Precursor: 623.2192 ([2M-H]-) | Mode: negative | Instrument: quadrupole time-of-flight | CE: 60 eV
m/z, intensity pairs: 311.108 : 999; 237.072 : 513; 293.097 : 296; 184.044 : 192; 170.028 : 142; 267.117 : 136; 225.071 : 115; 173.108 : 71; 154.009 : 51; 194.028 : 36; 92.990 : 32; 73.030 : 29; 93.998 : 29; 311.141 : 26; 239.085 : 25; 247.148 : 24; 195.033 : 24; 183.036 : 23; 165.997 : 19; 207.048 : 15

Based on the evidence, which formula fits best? C14H20N2O4S
Write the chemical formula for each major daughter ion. 267.117 C13H19N2O2S-; 194.028 C9H8NO2S-; 184.044 C8H10NO2S-; 170.028 C7H8NO2S-; 92.990 CH3NO2S-
SMILES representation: CNS(=O)(=O)c1ccc(CN2CCCC2(C)C(=O)O)cc1
